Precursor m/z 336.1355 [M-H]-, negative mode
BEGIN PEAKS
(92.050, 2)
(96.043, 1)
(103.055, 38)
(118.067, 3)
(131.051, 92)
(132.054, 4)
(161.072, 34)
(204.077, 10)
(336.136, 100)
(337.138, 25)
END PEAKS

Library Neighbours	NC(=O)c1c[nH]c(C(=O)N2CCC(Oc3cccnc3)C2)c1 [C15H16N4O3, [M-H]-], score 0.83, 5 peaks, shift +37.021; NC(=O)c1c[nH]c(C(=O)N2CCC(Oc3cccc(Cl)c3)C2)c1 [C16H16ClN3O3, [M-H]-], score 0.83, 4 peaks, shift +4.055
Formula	C19H19N3O3
Precursor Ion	C19H18N3O3-
Fragments	161.072 C9H9N2O-; 131.051 C9H7O-; 103.055 C8H7-
Smiles	c12ccccc1c(C)c(C(=O)NC(C)c1ccc(NC(N)=O)cc1)o2
Name	N-{1-[4-(carbamoylamino)phenyl]ethyl}-3-methyl-1-benzofuran-2-carboxamide
Instrument	Bruker timsTOF Pro 2
Collision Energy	stepped 20/40/60 eV
Ccs	191.1
